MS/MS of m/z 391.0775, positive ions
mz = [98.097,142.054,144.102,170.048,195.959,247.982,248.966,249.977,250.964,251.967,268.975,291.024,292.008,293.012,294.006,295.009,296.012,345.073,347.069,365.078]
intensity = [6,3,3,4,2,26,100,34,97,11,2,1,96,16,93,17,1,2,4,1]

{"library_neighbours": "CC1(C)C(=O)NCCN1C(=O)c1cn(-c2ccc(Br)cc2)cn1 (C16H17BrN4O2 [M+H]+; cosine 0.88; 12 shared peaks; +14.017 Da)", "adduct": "[M+H]+", "neutral_mass": "390.0691", "formula": "C17H19BrN4O2", "fragments": "292.008 C12H11BrN3O+, 249.977 C10H7BrN2O+, 248.966 C10H6BrN2O+", "smiles": "CC(C)C1C(=O)NCCN1C(=O)c1cn(-c2ccc(Br)cc2)cn1", "instrument": "Bruker timsTOF Pro 2", "collision_energy": "40 eV", "ccs": "189.3"}
